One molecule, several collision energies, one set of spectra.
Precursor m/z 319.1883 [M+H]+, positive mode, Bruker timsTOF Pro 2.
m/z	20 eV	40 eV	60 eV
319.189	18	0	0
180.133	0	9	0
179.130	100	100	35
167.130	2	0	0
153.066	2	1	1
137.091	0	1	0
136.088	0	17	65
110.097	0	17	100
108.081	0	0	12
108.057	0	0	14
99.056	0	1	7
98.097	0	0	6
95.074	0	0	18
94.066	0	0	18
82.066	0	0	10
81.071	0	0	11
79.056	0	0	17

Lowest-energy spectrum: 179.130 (C9H15N4+) on top. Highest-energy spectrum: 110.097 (C7H12N+) on top.
Question: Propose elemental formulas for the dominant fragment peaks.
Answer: 179.130 C9H15N4+; 136.088 C7H10N3+; 110.097 C7H12N+; 108.081 C7H10N+; 108.057 C5H6N3+; 95.074 C6H9N+; 94.066 C6H8N+; 81.071 C6H9+
Question: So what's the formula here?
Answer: C15H22N6O2
Question: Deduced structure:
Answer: Cc1cc(NC(=O)CCN2CCCC(Cn3cncn3)C2)no1
Question: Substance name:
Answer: N-(5-methyl-1,2-oxazol-3-yl)-3-{3-[(1H-1,2,4-triazol-1-yl)methyl]piperidin-1-yl}propanamide
